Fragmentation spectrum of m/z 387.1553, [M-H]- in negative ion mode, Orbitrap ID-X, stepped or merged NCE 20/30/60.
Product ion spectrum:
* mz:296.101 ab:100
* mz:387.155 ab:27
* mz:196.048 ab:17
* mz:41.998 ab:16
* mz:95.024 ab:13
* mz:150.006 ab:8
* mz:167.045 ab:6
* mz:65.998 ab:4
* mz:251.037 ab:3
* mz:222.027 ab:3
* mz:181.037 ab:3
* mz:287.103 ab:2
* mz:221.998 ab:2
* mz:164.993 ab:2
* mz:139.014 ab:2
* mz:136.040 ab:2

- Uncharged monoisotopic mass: 388.1634
- Composition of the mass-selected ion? C20H23N2O6-
- Are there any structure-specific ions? 41.998 = cyanate
- Provide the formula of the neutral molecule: C20H24N2O6
- Double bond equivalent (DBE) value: 10
- Notes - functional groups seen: ester, carbamate, benzene ring, pyridine
- Assigned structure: CCOC(=O)c1c(OCc2ccccc2)c(=O)ccn1NC(=O)OC(C)(C)C
